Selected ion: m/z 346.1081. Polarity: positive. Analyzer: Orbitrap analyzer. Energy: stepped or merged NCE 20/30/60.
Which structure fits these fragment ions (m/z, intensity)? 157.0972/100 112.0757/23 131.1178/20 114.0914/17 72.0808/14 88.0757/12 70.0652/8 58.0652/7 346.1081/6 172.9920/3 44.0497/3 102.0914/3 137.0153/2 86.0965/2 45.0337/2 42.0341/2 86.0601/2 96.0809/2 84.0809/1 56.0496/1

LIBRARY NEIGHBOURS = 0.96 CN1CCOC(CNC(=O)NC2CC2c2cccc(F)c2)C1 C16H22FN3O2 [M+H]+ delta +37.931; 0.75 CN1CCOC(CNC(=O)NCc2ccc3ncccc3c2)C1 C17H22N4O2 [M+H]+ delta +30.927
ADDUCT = [M+H]+
NEUTRAL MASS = 345.1011
FORMULA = C15H21Cl2N3O2
FRAGMENTS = 157.0972 C7H13N2O2+, 131.1178 C6H15N2O+, 114.0914 C6H12NO+, 112.0757 C6H10NO+, 72.0808 C4H10N+
GROUPS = tertiary amine, urea, benzene ring, morpholine, aryl chloride
SMILES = CN1CCOC(CNC(=O)NCCc2cc(Cl)cc(Cl)c2)C1
